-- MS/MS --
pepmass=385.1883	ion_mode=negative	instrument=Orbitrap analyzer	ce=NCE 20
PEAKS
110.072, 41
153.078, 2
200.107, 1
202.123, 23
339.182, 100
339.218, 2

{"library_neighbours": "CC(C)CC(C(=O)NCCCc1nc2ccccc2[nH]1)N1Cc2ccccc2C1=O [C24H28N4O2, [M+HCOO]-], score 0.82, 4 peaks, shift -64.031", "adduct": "[M+HCOO]-", "neutral_mass": "340.1899", "candidate_formulas": "C19H24N4O2 (+0.5 ppm), C12H24N10S (-1.5 ppm), C13H30Cl2N6 (-2.4 ppm), C16H25FN4O3 (-2.9 ppm); 19 CHNOPSFCl formulas within 5 ppm", "formula": "C19H24N4O2", "smiles": "Cc1cc(NC(=O)NC2CC3(CCCC3)Oc3ccccc32)n(C)n1"}
